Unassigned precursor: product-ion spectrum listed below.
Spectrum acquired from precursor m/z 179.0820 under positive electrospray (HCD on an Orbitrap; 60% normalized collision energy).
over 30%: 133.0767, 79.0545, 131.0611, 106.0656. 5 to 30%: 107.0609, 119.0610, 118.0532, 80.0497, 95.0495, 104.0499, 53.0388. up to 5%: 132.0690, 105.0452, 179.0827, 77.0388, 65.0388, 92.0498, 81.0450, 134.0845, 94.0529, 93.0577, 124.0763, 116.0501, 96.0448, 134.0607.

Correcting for [M+H]+, the parent compound comes out at 179.0820 - 1.0073 = 178.0747 Da.
Of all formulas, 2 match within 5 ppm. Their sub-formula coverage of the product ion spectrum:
C9H10N2O2 +2.8 ppm, 100%
C6H11FN2O3 -3.6 ppm, 2%
C9H10N2O2 accounts for the largest share of fragment intensity and is selected (+2.8 ppm, RDBE 6).
Here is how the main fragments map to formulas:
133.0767 C8H9N2+, loss of formic acid (or H2O + CO) (CH2O2)
131.0611 C8H7N2+, loss of CH4O2
119.0610 C7H7N2+, loss of C2H4O2
118.0532 C7H6N2+, loss of C2H5O2
107.0609 C6H7N2+, loss of C3H4O2
106.0656 C7H8N+, loss of C2H3NO2
104.0499 C7H6N+, loss of C2H5NO2
Result: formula C9H10N2O2, SMILES O=C(O)C1CCc2ncncc2C1
